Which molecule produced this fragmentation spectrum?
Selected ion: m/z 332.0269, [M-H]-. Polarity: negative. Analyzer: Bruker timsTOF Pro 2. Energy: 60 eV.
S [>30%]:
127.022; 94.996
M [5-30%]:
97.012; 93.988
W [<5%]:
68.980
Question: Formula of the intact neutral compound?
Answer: C12H15NO6S2
Question: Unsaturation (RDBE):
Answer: 6
Question: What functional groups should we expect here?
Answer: carboxylic acid; amide; methoxy; thiophene
Question: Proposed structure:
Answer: COCc1csc(C(=O)N2CCS(=O)(=O)CC2C(=O)O)c1
Question: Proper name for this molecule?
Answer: 4-[4-(methoxymethyl)thiophene-2-carbonyl]-1,1-dioxo-1lambda6-thiomorpholine-3-carboxylic acid
